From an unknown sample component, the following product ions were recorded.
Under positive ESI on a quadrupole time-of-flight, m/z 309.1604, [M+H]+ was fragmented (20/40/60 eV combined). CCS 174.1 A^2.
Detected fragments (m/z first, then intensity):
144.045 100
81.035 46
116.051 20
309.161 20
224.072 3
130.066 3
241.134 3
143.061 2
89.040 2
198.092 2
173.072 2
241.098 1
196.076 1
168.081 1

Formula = C19H20N2O2
Groups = amide; benzene ring; indole; furan
Smiles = O=C(c1ccc2cc[nH]c2c1)N(Cc1ccco1)C1CCCC1
